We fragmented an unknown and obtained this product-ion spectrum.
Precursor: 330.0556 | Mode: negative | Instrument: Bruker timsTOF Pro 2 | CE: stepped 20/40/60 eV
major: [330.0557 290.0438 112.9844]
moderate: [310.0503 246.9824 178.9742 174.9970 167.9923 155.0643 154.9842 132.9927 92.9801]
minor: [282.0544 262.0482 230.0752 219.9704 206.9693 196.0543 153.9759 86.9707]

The [M-H]- assignment implies a neutral mass of 330.0556 + 1.0073 = 331.0629 Da.
How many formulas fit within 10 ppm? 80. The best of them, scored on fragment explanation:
C7H14F5N3O4S +1.1 ppm, 89%
C13H15F2N3OS2 +1.3 ppm, 100%
C12H17ClF3NO2S +2.5 ppm, 92%
C11H17F3NO3PS +3.0 ppm, 100%
C10H13F4N3O3S +4.5 ppm, 95%
Tied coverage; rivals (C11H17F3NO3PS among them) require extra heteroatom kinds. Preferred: C13H15F2N3OS2, +1.3 ppm, RDBE 7.
Here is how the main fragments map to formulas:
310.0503 C13H13FN3OS2-, loss of hydrogen fluoride (FH)
290.0438 C13H12N3OS2-, loss of F2H2
167.9923 C7H3FNOS-, loss of C6H11FN2S
155.0643 C7H11N2S-, loss of C6H3F2NOS
132.9927 C5H3F2S-, loss of C8H11N3OS
Best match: CC(C)(C)c1nnc(CNC(=O)c2ccsc2C(F)F)s1 [C13H15F2N3OS2]
